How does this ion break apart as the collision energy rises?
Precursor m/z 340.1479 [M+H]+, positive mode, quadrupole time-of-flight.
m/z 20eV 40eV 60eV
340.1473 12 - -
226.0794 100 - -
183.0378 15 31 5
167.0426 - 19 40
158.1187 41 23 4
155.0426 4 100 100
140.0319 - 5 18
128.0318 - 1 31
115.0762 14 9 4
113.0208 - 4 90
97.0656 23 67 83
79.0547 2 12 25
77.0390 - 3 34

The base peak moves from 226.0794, C10H10F2N3O+, at the lowest energy to 155.0426, C7H5F2N2+, at the highest.
Question: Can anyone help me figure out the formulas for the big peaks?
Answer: 226.0794 C10H10F2N3O+; 183.0378 C8H5F2N2O+; 167.0426 C8H5F2N2+; 158.1187 C8H16NO2+; 155.0426 C7H5F2N2+; 115.0762 C6H11O2+; 113.0208 C6H3F2+; 97.0656 C6H9O+
Question: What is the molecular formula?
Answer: C16H19F2N3O3
Question: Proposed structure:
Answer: CN(Cc1nc(-c2ccc(F)c(F)c2)no1)C1(CO)CCOCC1
